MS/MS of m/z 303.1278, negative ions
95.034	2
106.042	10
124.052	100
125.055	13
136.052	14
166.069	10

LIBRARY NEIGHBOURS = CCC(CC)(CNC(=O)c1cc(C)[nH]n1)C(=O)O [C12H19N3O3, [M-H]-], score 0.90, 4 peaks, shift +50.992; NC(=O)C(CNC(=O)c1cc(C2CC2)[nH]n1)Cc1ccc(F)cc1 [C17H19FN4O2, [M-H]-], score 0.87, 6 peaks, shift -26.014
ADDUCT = [M-H]-
FORMULA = C15H17FN4O2
FRAGMENTS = 166.069 C9H9FNO-, 136.052 C6H6N3O-, 124.052 C5H6N3O-
SMILES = Cc1cc(C(=O)NCC(Cc2ccc(F)cc2)C(N)=O)[nH]n1
NAME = 2-[(4-fluorophenyl)methyl]-3-[(3-methyl-1H-pyrazol-5-yl)formamido]propanamide
INSTRUMENT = Bruker timsTOF Pro 2
COLLISION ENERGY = 40 eV
CCS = 173.1
